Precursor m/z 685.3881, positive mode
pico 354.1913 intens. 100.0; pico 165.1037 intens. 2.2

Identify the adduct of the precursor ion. [2M+Na]+
State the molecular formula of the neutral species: C17H25N5O2
Substructure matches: amide; pyrazole
Proposed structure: Cc1nc(C2(NC(=O)c3cn(C)nc3C(C)(C)C)CCCC2)no1
MS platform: Bruker timsTOF Pro 2
Which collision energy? stepped 20/40/60 eV
Collision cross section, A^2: 265.8
